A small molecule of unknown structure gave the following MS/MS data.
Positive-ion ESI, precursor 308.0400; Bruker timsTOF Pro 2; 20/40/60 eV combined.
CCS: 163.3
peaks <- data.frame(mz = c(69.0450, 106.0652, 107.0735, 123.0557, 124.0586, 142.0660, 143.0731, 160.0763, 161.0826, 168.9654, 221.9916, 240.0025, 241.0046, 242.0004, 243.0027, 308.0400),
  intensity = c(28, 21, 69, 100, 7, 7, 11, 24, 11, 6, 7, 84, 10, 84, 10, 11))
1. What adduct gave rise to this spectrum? [M+H]+
2. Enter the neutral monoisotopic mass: 307.0320
3. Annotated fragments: 240.0025 C10H11BrNO+; 160.0763 C10H10NO+; 143.0731 C10H9N+; 142.0660 C10H8N+; 123.0557 C6H7N2O+; 107.0735 C7H9N+; 106.0652 C7H8N+; 69.0450 C3H5N2+
4. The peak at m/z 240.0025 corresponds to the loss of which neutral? C3H4N2
5. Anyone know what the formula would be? C13H14BrN3O
6. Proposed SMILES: Cc1ccc(Br)cc1NC(=O)CCn1cccn1
